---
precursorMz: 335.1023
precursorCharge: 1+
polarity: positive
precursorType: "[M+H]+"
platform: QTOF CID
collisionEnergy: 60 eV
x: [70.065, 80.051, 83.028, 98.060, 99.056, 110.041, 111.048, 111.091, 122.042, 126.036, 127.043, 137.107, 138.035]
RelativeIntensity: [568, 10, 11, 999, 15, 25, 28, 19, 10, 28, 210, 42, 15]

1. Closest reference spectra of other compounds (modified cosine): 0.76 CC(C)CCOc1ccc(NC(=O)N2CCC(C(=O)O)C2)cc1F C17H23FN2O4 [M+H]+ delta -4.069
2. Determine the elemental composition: C14H14F4N2O3
3. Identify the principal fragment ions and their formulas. 127.043 C6H6FNO+; 98.060 C5H8NO+; 70.065 C4H8N+
4. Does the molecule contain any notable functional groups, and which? amide, lactam, benzene ring, trifluoromethyl, aryl fluoride
5. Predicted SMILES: O=C1CCCC(C(=O)Nc2ccc(F)cc2OCC(F)(F)F)N1
